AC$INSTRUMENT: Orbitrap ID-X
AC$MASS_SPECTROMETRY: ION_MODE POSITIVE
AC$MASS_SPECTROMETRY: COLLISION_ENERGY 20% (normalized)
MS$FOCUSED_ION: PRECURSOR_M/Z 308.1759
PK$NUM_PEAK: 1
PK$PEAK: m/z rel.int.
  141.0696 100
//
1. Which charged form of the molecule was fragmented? [M+H]+
2. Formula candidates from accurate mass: C11H23ClFN7 (-0.4 ppm), C19H21N3O (+0.5 ppm), C9H19F2N9O (+1.8 ppm), C16H22FN3O2 (-3.2 ppm), C17H26NO2P (-4.9 ppm); 8 CHNOPSFCl formulas within 5 ppm
3. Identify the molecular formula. C19H21N3O
4. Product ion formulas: 141.0696 C11H9+
5. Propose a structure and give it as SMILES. CC(C)c1cc(C(=O)N(C)Cc2cccc3ccccc23)n[nH]1
